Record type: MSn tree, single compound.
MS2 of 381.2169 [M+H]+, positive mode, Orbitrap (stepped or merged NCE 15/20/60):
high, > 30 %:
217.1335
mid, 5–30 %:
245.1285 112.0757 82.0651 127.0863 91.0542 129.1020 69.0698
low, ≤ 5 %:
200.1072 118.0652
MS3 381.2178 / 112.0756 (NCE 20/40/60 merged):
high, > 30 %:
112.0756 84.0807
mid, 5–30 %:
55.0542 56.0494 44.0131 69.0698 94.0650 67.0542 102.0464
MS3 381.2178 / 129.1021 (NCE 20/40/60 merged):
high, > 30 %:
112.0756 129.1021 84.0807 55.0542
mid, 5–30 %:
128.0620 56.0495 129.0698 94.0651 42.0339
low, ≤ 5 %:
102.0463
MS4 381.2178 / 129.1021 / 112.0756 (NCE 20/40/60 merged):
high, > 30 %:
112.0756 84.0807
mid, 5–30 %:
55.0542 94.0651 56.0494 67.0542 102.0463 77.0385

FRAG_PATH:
C23H29N2O3+, minus C17H19NO2 gives C6H10NO+
C23H29N2O3+, minus C17H16O2 gives C6H13N2O+, minus H3N gives C6H10NO+
Elemental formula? C23H28N2O3
Putative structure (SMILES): CC(C)c1cccc(OC(C(=O)N2CCC(C(N)=O)CC2)c2ccccc2)c1
